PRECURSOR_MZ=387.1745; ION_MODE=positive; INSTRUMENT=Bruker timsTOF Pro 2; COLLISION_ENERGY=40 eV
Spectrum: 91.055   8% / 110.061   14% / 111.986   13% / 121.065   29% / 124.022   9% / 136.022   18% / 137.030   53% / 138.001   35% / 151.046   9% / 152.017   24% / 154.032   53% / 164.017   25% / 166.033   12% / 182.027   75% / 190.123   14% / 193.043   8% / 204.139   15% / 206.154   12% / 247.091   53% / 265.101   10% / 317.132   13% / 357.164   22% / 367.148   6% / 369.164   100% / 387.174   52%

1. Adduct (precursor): [M+H]+
2. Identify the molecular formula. C21H26N2O3S
3. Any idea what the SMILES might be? COc1ccccc1CC1CCN(C(=O)c2cnc(C3CCCO3)s2)CC1
4. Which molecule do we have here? 4-[(2-methoxyphenyl)methyl]-1-[2-(oxolan-2-yl)-1,3-thiazole-5-carbonyl]piperidine
